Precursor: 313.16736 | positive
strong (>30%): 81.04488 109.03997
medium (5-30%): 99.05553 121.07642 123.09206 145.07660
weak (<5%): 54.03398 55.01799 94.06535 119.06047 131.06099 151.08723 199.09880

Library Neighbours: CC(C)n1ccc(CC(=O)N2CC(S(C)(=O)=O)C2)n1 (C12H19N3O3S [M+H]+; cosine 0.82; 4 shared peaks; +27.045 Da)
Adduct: [M+H]+
Formula: C17H20N4O2
Precursor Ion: C17H21N4O2+
Fragments: 121.07642 C7H9N2+, 109.03997 C5H5N2O+, 81.04488 C4H5N2+
Groups: amide; lactam; benzene ring; pyrazole
Smiles: CC(C)n1ccc(CC(=O)N2CCC(=O)Nc3ccccc32)n1
Instrument: Orbitrap ID-X
Collision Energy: 60% (normalized)
